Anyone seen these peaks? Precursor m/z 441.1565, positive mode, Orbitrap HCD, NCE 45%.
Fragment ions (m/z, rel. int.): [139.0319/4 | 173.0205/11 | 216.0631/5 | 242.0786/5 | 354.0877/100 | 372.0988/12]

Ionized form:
[M+H]+
Neutral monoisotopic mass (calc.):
440.1494
The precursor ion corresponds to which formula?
C20H24F3N4O2S+
Fragment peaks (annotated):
354.0877 C16H15F3N3OS+, 242.0786 C12H11F3NO+, 173.0205 C8H4F3O+
Identify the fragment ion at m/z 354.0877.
C16H15F3N3OS+
Neutral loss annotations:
C4H9NO (morpholine) to 354.0877
Proposed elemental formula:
C20H23F3N4O2S
Rings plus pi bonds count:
10
Structural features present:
amide; tertiary amine; aniline nitrogen; benzene ring; piperazine; morpholine; thiazole
Proposed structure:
O=C(c1cccc(C(F)(F)F)c1)N1CCN(c2nc(CN3CCOCC3)cs2)CC1
Proposed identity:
4-[(2-{4-[3-(TRIFLUOROMETHYL)BENZOYL]PIPERAZIN-1-YL}-1,3-THIAZOL-4-YL)METHYL]MORPHOLINE
